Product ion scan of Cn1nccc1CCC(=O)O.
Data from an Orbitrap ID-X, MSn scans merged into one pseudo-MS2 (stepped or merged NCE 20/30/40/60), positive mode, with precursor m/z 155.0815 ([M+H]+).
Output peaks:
50.0150 9
51.0229 12
52.0307 20
55.0415 6
68.0493 7
95.0602 100
109.0758 7
155.0814 64
